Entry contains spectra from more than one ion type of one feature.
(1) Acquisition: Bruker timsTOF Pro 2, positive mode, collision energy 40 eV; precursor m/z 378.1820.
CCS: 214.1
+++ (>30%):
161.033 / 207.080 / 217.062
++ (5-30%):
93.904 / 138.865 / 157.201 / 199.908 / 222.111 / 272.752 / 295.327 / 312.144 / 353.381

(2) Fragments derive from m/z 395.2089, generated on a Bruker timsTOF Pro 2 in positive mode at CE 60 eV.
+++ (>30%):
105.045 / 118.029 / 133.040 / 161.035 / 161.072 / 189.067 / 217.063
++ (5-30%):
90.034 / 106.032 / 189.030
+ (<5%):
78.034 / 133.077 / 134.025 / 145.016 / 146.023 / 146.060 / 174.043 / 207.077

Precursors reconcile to 394.2013 from 378.1820 as [M+H-NH3]+; 394.2016 from 395.2089 as [M+H]+.
FORMULA: C22H26N4O3
FRAGMENTS: from the [M+H]+ precursor, 189.067 C10H9N2O2+, 189.030 C9H5N2O3+, 161.072 C9H9N2O+, 161.035 C8H5N2O2+, 133.040 C7H5N2O+
SMILES: CCn1c(=O)[nH]c2cc(C(=O)NCC(N)c3ccc(C(C)C)cc3)ccc2c1=O
